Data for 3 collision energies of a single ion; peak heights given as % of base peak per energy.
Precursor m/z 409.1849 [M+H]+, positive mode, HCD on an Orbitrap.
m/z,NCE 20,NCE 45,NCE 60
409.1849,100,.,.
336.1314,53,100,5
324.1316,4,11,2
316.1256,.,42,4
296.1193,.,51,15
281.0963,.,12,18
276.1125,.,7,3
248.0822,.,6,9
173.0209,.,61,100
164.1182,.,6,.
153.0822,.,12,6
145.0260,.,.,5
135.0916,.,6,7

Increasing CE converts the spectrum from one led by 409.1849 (C20H24F3N4O2+) to one led by 173.0209 (C8H4F3O+).
FRAGMENTS	336.1314 C17H17F3N3O+; 324.1316 C16H17F3N3O+; 316.1256 C17H16F2N3O+; 296.1193 C17H15FN3O+; 173.0209 C8H4F3O+
FORMULA	C20H23F3N4O2
SMILES	CCC(=O)NCc1nc2c(n1CC)CN(C(=O)c1ccccc1C(F)(F)F)CC2
